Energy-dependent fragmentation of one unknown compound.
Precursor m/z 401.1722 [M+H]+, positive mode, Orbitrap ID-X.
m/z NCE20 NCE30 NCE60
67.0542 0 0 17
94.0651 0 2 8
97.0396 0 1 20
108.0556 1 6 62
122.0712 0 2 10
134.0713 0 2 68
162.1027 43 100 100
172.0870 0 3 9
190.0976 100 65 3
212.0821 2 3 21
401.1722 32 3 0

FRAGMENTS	212.0821 C12H10N3O+; 162.1027 C9H12N3+; 134.0713 C7H8N3+; 108.0556 C5H6N3+; 97.0396 C4H5N2O+; 67.0542 C5H7+
FORMULA	C22H20N6O2
SMILES	c1cncc(Oc2ccc(-c3noc(C4CCCN(c5cnccn5)C4)n3)cc2)c1
